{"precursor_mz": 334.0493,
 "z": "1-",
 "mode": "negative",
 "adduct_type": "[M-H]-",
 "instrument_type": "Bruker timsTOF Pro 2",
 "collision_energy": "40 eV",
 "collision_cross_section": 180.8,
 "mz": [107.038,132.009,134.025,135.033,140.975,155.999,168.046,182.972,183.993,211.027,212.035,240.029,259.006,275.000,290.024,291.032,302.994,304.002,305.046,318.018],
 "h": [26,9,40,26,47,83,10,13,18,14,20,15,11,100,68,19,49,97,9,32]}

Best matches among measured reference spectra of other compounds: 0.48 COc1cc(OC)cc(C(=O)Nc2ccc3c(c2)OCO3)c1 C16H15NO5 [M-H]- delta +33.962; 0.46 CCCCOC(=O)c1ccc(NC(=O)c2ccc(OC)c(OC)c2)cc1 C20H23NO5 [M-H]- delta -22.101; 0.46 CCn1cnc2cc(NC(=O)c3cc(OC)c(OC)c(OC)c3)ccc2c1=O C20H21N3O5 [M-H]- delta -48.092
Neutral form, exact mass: 335.0561
Neutral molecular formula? C16H14ClNO5
Interpreted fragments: 318.018 C15H9ClNO5-, 304.002 C14H7ClNO5-, 302.994 C14H6ClNO5-, 290.024 C14H9ClNO4-, 155.999 C7H5ClO2-, 135.033 C7H5NO2-, 134.025 C7H4NO2-, 107.038 C6H5NO-
Structure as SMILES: c1(OC)c(Cl)cc(C(=O)Nc2ccc3c(c2)OCO3)cc1OC
